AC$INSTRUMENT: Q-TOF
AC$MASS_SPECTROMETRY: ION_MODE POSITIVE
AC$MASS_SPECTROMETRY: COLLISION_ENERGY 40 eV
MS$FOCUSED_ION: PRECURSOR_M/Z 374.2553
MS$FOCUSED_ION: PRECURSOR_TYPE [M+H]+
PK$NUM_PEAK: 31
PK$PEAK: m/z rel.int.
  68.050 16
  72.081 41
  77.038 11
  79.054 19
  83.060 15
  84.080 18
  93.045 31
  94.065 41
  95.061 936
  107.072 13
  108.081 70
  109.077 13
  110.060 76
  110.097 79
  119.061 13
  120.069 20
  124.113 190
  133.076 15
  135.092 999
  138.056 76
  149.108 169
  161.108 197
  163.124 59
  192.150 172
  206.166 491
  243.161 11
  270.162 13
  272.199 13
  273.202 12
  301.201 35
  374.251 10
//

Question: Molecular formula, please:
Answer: C20H31N5O2
Question: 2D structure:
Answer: CCN1CCCC(CN(C)C(=O)Cc2c(C)noc2C)C1c1cnn(C)c1
